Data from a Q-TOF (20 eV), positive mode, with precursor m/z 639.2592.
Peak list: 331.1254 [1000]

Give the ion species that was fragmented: [2M+Na]+
Anyone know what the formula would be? C13H19F3N2O3
